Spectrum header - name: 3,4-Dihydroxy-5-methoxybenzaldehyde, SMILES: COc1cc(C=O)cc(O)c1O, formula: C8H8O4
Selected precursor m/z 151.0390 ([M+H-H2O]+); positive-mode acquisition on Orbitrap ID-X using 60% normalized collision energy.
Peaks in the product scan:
mass/charge      height  assignment
-----------------------------------
    51.0226         315
    52.0304         989
    55.0175         375
    65.0382        1000       C5H5+
    95.0487         232      C6H7O+
    98.0358         243     C5H6O2+
   108.0201         932     C6H4O2+
